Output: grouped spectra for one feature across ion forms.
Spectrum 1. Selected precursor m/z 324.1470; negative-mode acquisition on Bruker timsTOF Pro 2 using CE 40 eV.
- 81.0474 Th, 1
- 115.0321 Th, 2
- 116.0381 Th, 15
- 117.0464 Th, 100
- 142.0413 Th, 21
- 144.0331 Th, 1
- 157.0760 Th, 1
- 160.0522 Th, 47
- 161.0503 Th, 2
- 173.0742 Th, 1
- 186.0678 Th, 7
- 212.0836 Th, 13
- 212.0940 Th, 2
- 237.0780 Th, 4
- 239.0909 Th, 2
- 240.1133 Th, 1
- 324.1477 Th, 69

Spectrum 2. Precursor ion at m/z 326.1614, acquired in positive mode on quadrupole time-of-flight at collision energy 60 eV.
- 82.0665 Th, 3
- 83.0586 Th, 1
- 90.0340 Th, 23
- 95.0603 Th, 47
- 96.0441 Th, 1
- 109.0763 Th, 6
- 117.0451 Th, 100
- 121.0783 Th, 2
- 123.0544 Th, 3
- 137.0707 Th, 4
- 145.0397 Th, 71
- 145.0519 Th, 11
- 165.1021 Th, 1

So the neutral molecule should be 325.1543 from 324.1470 as [M-H]-; 325.1541 from 326.1614 as [M+H]+.
{"formula": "C17H19N5O2", "fragments": "from the [M-H]- precursor, 212.0836 C12H10N3O-, 160.0522 C8H6N3O-, 142.0413 C8H4N3-, 117.0464 C7H5N2-, 116.0381 C7H4N2-", "name": "N-[(2R,3S)-2-(1-methyl-1H-pyrazol-4-yl)oxan-3-yl]-1H-1,3-benzodiazole-4-carboxamide", "smiles": "Cn1cc(C2OCCCC2NC(=O)c2cccc3[nH]cnc23)cn1"}
